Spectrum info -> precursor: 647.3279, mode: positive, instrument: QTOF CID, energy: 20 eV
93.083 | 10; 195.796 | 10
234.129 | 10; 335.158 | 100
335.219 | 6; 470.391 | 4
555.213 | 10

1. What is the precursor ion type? [2M+Na]+
2. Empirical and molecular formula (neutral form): C16H20N6O
